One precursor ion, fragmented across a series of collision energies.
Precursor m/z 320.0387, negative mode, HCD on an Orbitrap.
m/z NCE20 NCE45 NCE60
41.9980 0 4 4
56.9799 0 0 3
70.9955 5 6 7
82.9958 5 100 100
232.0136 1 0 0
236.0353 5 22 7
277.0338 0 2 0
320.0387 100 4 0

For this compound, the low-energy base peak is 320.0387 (C18H10NO3S-) and the high-energy base peak is 82.9958 (C4H3S-).
By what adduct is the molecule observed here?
[M-H]-
Which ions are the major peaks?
236.0353 C14H6NO3-, 82.9958 C4H3S-
Which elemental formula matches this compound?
C18H11NO3S
Identify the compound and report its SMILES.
O=C(Nc1ccc2c(=O)c3ccccc3oc2c1)c1cccs1
